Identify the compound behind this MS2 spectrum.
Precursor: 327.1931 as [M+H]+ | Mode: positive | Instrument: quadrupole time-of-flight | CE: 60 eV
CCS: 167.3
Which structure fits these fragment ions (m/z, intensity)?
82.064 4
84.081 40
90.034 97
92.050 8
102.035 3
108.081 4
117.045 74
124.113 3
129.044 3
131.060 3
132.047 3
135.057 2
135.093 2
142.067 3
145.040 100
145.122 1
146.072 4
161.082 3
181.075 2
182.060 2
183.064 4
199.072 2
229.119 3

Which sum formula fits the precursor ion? C17H23N6O+
Single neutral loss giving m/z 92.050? C11H17N5O
Based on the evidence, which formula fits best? C17H22N6O
What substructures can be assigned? amide, tertiary amine, benzene ring, piperidine, pyrrolidine
Proposed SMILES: O=C(c1ccccc1-n1cnnn1)N1CCCC(N2CCCC2)C1
